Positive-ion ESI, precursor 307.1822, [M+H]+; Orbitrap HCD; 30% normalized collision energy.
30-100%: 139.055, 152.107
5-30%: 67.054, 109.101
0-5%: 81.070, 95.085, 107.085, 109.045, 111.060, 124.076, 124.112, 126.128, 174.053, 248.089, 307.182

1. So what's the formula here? C17H23FN2O2
2. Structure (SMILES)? COc1ccc(F)cc1CNC(=O)N1CCC2(CCC2)CC1
